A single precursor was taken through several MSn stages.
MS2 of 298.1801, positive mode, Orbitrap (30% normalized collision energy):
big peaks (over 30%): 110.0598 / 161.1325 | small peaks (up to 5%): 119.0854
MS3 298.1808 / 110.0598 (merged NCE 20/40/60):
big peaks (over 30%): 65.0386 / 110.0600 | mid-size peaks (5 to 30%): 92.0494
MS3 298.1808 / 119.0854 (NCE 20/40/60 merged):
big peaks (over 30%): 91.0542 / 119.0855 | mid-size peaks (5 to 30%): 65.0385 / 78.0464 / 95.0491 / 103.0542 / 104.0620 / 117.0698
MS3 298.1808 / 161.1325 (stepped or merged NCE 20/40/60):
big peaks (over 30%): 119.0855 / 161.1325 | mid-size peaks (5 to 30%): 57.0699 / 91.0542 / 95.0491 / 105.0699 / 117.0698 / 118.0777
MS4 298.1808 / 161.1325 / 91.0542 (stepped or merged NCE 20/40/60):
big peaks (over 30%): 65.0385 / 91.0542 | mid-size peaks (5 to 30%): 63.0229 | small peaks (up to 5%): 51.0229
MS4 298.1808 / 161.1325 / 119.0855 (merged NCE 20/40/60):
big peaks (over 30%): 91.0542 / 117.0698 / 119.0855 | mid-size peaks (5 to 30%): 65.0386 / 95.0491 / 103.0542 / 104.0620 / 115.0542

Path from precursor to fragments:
C19H24NO2+, minus C13H16O gives C6H8NO+
C19H24NO2+, minus C10H13NO2 gives C9H11+
C19H24NO2+, minus C7H7NO2 gives C12H17+, minus C5H10 gives C7H7+
C19H24NO2+, minus C7H7NO2 gives C12H17+, minus C3H6 gives C9H11+
1. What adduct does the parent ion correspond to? [M+H]+
2. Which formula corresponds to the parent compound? C19H23NO2
3. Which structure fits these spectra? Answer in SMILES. CC(C)Cc1ccc(C(C)C(=O)OCc2ccccn2)cc1
4. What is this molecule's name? ibuprofen piconol
